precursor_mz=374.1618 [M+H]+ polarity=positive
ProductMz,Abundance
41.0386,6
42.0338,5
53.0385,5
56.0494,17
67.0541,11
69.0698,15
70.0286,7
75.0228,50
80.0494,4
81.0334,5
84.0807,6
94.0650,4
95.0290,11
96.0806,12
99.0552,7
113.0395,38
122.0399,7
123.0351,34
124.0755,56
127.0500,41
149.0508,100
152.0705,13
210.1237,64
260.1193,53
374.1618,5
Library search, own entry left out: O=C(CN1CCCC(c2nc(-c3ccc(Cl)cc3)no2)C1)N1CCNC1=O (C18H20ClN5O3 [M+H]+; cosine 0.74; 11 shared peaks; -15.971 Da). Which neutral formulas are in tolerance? C10H21F6N5O3 (-0.9 ppm), C18H20FN5O3 (-1.3 ppm), C19H24N3O3P (-2.7 ppm), C20H24ClN3O2 (-3.2 ppm), C13H23N7O4S (+3.5 ppm); 36 CHNOPSFCl formulas within 5 ppm. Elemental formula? C18H20FN5O3. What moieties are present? amide; imide; tertiary amine; urea; benzene ring; piperidine; aryl fluoride. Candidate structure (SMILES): O=C(CN1CCCC(c2nc(-c3ccc(F)cc3)no2)C1)N1CCNC1=O. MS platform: Orbitrap ID-X, MSn scans merged into one pseudo-MS2. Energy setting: merged NCE 20/30/40/60.
